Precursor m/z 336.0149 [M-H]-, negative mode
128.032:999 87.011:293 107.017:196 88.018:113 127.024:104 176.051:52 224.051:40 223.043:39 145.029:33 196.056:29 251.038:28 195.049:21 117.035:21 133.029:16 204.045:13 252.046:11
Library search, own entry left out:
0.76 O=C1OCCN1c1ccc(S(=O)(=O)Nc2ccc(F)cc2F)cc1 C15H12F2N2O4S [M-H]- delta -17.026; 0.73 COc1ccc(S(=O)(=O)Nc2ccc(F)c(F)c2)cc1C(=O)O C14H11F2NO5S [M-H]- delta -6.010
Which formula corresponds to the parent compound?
C15H9F2NO4S
Assign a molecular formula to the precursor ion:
C15H8F2NO4S-
Fragment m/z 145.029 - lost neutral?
C6H3F2NO2S
Unsaturation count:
11
SMILES:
c12ccc(S(=O)(=O)Nc3c(F)cccc3F)cc1ccc(=O)o2
MS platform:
Bruker timsTOF Pro 2
Energy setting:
60 eV
Collision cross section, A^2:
168.8
